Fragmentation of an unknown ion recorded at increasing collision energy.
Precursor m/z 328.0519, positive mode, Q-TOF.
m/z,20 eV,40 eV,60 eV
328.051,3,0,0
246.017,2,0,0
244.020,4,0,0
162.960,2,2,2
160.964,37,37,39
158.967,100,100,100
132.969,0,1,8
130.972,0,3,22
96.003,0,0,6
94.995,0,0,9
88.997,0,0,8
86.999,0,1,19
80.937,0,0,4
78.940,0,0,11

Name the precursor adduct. [M+H]+. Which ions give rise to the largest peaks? 158.967 C6H4ClOS+; 130.972 C5H4ClS+. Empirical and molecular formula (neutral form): C13H14ClN3O3S. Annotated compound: 4-(3-chloro-4-methylthiophene-2-carbonyl)-3-(3-methyl-1,2,4-oxadiazol-5-yl)morpholine. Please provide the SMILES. Cc1noc(C2COCCN2C(=O)c2scc(C)c2Cl)n1.
